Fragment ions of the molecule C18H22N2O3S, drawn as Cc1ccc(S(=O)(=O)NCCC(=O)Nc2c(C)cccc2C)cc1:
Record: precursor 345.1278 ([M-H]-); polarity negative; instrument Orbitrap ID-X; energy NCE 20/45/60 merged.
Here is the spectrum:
Tall, 30-100%: 120.081 / 170.027 / 345.126
Medium, 5-30%: 41.003 / 106.066
Short, 0-5%: 155.016 / 162.092
